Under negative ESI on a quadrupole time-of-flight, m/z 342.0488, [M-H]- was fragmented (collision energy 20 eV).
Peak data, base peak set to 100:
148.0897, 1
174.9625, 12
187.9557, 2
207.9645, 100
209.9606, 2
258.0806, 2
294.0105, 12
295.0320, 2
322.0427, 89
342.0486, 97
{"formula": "C14H15ClFN3O2S", "smiles": "O=S(=O)(NCc1cnn2c1CCCC2)c1ccc(Cl)cc1F", "name": "4-chloro-2-fluoro-N-({4H,5H,6H,7H-pyrazolo[1,5-a]pyridin-3-yl}methyl)benzene-1-sulfonamide"}
